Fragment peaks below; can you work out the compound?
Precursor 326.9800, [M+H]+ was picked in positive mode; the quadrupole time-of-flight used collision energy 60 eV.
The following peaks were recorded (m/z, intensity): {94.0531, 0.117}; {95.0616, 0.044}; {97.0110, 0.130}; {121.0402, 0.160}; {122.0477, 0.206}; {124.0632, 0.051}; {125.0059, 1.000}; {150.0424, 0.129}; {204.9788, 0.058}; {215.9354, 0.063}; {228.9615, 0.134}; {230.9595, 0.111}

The [M+H]+ assignment implies a neutral mass of 326.9800 - 1.0073 = 325.9727 Da.
The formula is C12H11BrN2O2S (+0.8 ppm, RDBE 8).
Peak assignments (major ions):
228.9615 C7H6BrN2O2+, loss of C5H6S
150.0424 C7H6N2O2+, loss of C5H6BrS
125.0059 C6H5OS+, loss of C6H7BrN2O
122.0477 C6H6N2O+, loss of C6H6BrOS
121.0402 C6H5N2O+, loss of C6H7BrOS
97.0110 C5H5S+, loss of C7H7BrN2O2
94.0531 C5H6N2+, loss of C7H6BrO2S
Q: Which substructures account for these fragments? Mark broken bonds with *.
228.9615 *C(=O)Nc1cc(Br)c(=O)n(C)c1
150.0424 *C(=O)Nc1cc(*)c(=O)n(C)c1
125.0059 *C(=O)c1ccc(C)s1
122.0477 *Nc1cc(*)c(=O)n(C)c1
Identity: N-(5-bromo-1-methyl-6-oxo-1,6-dihydropyridin-3-yl)-5-methylthiophene-2-carboxamide, C12H11BrN2O2S, structure Cc1ccc(C(=O)Nc2cc(Br)c(=O)n(C)c2)s1.
